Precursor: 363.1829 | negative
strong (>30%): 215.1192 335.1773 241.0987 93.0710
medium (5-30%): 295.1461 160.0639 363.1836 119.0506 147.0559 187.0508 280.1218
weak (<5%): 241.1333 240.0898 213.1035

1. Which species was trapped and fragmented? [M-H]-
2. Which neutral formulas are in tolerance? C21H24N4O2 (+0.7 ppm), C20H28O6 (+4.4 ppm), C17H20N10 (+8.1 ppm), C12H27F3N4O5 (-8.7 ppm); 49 CHNOPSFCl formulas within 10 ppm
3. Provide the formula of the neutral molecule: C21H24N4O2
4. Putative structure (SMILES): C#CCCC1(CCC(=O)Nc2ccc3c(c2)CCC(=O)N3CC2CC2)N=N1
5. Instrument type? Bruker timsTOF Pro 2
6. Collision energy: 20 eV
7. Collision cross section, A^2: 196.2
